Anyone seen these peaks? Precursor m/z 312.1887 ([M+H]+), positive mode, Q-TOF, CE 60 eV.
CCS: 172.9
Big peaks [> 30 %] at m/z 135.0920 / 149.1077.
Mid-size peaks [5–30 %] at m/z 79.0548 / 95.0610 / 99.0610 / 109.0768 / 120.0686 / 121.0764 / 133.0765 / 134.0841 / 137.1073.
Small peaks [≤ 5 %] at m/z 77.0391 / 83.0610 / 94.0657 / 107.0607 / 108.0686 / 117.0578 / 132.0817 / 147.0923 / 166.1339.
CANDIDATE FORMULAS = C11H29N5OS2 (+0.2 ppm), C16H23F2N3O (+1.6 ppm), C14H28F2NO2P (-3.7 ppm), C13H30ClN3OS (+5.2 ppm), C15H25N3O4 (-9.9 ppm); 18 CHNOPSFCl formulas within 10 ppm
FORMULA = C16H23F2N3O
GROUPS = amide; imidazole
SMILES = Cc1cn2c(n1)C(CNC(=O)C1CCCC(F)(F)C1)CCC2
